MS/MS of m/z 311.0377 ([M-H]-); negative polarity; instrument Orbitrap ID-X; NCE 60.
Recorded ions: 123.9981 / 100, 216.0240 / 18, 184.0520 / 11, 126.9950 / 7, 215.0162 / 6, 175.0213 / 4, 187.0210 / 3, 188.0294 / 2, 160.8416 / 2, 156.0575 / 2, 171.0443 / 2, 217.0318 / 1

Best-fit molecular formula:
C17H12O4S
Resolved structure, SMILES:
O=C(Oc1ccc(Sc2ccc(O)cc2)cc1)c1ccco1
